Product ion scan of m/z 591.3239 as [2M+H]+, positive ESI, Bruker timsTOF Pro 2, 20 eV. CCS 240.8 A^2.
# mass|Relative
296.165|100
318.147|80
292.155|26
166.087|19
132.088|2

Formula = C19H21NO2
Smiles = CC(C(=O)NC1CCCc2ccccc21)c1cccc(O)c1
Name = 2-(3-hydroxyphenyl)-N-(1,2,3,4-tetrahydronaphthalen-1-yl)propanamide
